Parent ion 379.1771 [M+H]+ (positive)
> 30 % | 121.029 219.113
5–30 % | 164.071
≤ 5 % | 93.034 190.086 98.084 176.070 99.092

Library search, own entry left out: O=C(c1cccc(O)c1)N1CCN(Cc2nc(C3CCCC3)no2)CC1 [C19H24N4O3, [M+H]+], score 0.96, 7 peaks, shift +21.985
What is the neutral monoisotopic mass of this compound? 378.1692
Possible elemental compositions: C21H22N4O3 (+1.7 ppm), C13H23F5N4O3 (+2.1 ppm), C11H29ClFN6O3P (-3.5 ppm), C16H20F2N8O (-7.9 ppm), C12H29F2N4O3PS (+8.5 ppm); 88 CHNOPSFCl formulas within 10 ppm
Predicted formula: C21H22N4O3
Annotated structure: c1ccc(C(=O)N2CCN(Cc3nnc(-c4ccccc4C)o3)CC2)cc1O
Name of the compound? 3-(4-{[5-(2-methylphenyl)-1,3,4-oxadiazol-2-yl]methyl}piperazine-1-carbonyl)phenol
Instrument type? Bruker timsTOF Pro 2
Collision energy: 40 eV
Collision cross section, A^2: 199.6
